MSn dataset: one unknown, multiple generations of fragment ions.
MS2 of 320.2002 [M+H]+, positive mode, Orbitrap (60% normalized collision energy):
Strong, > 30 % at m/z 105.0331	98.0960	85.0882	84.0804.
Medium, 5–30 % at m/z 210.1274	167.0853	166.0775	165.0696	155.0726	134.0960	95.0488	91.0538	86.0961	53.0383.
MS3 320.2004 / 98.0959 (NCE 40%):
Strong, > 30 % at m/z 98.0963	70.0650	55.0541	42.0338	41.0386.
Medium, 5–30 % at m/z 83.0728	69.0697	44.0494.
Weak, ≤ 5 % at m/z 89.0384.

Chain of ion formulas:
C22H26NO+, minus C16H14O gives C6H12N+
MolecularFormula: C22H25NO. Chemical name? 1,1-diphenyl-5-piperidin-1-ylpent-3-yn-1-ol. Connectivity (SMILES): OC(CC#CCN1CCCCC1)(c1ccccc1)c1ccccc1.
